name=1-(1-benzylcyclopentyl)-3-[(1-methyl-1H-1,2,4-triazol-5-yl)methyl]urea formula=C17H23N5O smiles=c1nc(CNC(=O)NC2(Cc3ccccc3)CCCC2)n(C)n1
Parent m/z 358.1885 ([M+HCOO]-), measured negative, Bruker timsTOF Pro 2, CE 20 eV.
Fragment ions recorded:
154.0727 | 100 <C5H8N5O-> / 312.1825 | 92 <C17H22N5O-> / 312.1897 | 12 / 358.1869 | 15
CCS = 184.4
